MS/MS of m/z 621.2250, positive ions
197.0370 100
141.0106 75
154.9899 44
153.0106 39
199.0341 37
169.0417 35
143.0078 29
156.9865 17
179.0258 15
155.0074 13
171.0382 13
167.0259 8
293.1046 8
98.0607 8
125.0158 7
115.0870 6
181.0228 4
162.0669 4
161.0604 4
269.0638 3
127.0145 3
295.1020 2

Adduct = [2M+H]+
Formula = C15H19ClN2O3
Fragments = 293.1046 C15H18ClN2O2+; 197.0370 C10H10ClO2+; 179.0258 C10H8ClO+; 169.0417 C9H10ClO+; 167.0259 C9H8ClO+; 154.9899 C7H4ClO2+; 153.0106 C8H6ClO+; 141.0106 C7H6ClO+
Diagnostic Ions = 125.0158 = chlorobenzyl
Rdbe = 7
Groups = amide; lactam; benzene ring; aryl chloride
Smiles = CCCOc1ccc(Cl)cc1C(=O)NCC1CCC(=O)N1
Name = 5-chloro-N-[(5-oxopyrrolidin-2-yl)methyl]-2-propoxybenzamide
Instrument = Bruker timsTOF Pro 2
Collision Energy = 60 eV
Ccs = 235.9
